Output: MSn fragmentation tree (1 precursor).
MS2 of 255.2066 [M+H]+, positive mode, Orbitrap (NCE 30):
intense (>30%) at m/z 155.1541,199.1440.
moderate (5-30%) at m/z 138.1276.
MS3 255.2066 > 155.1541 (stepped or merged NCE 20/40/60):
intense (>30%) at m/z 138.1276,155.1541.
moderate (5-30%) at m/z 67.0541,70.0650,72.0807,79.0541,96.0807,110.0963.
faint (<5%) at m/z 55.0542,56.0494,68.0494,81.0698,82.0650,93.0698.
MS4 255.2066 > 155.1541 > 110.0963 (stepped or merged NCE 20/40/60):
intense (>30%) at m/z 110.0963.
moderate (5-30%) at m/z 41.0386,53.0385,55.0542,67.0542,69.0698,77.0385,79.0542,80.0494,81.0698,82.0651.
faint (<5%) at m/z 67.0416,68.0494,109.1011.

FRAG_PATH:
C14H27N2O2+ -(C5H8O2)-> C9H19N2+ -(C2H7N)-> C7H12N+
FORMULA	C14H26N2O2
SMILES	CC(C)(C)OC(=O)N1CCCCC12CCCNC2
